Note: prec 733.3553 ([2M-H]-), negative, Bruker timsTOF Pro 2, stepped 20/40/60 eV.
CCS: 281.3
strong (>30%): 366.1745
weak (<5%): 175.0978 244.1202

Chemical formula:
C20H22FN5O
Elemental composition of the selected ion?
C40H43F2N10O2-
Give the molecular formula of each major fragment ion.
175.0978 C9H11N4-
What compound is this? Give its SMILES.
Cc1nn(C)c(C)c1-c1cc(C(=O)NC2CC(c3ccccc3F)C2)[nH]n1
